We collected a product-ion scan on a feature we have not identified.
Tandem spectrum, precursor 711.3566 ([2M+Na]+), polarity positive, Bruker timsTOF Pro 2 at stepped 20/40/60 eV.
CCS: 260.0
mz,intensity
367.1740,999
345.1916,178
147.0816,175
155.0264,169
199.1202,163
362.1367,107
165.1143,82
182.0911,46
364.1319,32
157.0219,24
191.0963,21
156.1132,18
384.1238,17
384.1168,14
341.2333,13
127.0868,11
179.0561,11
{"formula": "C18H24N4O3", "smiles": "c1(OC)cccc2c1CCC2NC(=O)NCCc1nc(C(C)C)no1"}
